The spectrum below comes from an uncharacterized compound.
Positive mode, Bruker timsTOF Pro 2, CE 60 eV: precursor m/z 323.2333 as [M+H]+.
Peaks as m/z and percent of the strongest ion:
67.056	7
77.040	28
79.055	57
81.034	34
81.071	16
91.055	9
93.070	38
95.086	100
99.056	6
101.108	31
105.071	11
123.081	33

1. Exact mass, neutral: 322.2256
2. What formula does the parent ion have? C18H31N2O3+
3. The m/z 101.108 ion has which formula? C5H13N2+
4. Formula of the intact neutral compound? C18H30N2O3
5. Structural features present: amide, carbamate
6. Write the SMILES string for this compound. CC(C)COC(=O)N1CCCN(C(=O)C2C3CCCCC32)CC1
